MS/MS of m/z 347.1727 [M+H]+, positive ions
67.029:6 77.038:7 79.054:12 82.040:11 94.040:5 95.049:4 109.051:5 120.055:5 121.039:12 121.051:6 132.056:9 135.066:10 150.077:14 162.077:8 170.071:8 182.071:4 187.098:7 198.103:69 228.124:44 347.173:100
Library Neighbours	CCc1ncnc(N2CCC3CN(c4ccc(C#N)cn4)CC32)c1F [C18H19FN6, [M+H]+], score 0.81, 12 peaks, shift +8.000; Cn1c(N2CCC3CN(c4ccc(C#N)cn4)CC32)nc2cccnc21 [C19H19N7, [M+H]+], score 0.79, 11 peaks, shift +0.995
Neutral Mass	346.1654
Candidate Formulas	C18H18N8 (-0.1 ppm), C20H21F3N2 (-0.8 ppm), C17H28ClFN2S (+2.4 ppm), C16H30Cl2F2O (+3.6 ppm), C12H28FN2O6P (-4.3 ppm); 26 CHNOPSFCl formulas within 5 ppm
Formula	C18H18N8
Fragments	228.124 C12H14N5+, 198.103 C12H12N3+, 170.071 C10H8N3+, 162.077 C7H8N5+, 150.077 C6H8N5+, 135.066 C6H7N4+, 132.056 C7H6N3+, 79.054 C6H7+
Groups	nitrile, pyridine, pyrrolidine
Smiles	Cc1nnc2c(N3CCC4CN(c5ccc(C#N)cn5)CC43)nccn12
Instrument	Orbitrap ID-X, MSn scans merged into one pseudo-MS2
Collision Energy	stepped or merged NCE 20/40/45/60
